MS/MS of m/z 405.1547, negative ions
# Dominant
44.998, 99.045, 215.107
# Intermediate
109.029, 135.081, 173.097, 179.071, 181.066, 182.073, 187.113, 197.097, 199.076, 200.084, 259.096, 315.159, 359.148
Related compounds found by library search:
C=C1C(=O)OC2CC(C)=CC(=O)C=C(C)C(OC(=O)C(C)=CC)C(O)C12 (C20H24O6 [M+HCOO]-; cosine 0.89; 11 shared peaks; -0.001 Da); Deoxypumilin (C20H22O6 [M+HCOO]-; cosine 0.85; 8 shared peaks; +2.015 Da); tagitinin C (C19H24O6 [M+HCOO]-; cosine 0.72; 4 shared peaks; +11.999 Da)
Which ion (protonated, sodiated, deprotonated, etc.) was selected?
[M+HCOO]-
What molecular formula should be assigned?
C20H24O6
What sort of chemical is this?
Prenol lipids / Terpene lactones
What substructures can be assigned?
ester, lactone, ketone, alcohol
Suggested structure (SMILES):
C=C1C(=O)OC2C(OC(=O)C(C)=CC)C(C)=CC(=O)C=C(C)CC(O)C12
Instrument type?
Orbitrap ID-X, MSn scans merged into one pseudo-MS2
CE:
NCE 15/20/40/60 merged
